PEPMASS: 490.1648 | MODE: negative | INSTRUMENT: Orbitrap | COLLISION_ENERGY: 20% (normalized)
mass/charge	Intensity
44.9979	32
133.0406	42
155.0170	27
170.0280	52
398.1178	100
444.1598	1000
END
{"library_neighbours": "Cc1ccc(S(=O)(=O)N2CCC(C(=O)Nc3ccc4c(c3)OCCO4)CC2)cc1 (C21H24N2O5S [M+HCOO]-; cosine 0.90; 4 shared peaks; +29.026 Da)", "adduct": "[M+HCOO]-", "formula": "C22H27N3O5S", "neutral_losses": "CH2O2 (formic acid from the adduct) to 444.1598", "smiles": "CCOC(=O)Nc1ccc(NC(=O)C2CCN(S(=O)(=O)c3ccc(C)cc3)CC2)cc1"}
